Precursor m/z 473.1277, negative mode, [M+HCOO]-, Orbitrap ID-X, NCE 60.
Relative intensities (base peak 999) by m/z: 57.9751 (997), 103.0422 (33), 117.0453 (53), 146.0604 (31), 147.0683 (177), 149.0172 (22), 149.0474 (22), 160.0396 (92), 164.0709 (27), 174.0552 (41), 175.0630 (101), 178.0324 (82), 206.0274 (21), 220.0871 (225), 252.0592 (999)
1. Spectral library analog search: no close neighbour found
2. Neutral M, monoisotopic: 428.1307
3. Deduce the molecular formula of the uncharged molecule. C24H20N4O2S
4. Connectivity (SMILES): CC(=O)Nc1ccc(C(=O)CSc2nnc(-c3ccccc3)n2-c2ccccc2)cc1
